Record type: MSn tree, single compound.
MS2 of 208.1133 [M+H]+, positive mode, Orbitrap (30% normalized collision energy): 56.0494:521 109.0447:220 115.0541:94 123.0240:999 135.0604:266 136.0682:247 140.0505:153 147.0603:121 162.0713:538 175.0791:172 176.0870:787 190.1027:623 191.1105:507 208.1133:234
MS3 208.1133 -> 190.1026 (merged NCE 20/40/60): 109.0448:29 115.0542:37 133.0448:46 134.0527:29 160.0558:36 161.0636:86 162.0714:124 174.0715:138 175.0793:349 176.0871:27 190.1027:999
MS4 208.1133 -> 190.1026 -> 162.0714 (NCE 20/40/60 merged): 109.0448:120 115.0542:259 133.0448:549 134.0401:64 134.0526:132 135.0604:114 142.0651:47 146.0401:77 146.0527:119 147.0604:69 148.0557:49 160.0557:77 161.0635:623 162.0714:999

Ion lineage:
C12H15FNO+ -(H2O)-> C12H13FN+ -(C2H4)-> C10H9FN+
MolecularFormula:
C12H14FNO
Structural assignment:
CCC(=NO)C(C)=Cc1ccc(F)cc1
